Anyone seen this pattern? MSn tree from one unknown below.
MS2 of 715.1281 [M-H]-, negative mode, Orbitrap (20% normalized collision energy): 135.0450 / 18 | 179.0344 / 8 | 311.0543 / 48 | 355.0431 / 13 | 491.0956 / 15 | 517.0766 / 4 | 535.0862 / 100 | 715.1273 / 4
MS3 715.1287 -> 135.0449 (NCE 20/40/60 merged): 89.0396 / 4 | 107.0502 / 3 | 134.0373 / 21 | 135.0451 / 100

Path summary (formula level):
C36H27O16- -(C28H20O14)-> C8H7O2-
{"formula": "C36H28O16", "class": "Phenylpropanoids and polyketides > 2-arylbenzofuran flavonoids", "smiles": "O=C(C=Cc1cc(O)c2oc(-c3ccc(O)c(O)c3)c(C(=O)OC(Cc3ccc(O)c(O)c3)C(=O)O)c2c1)OC(Cc1ccc(O)c(O)c1)C(=O)O", "name": "Schizotenuin A", "reported_from": "Lycopus lucidus, Lycopus asper"}
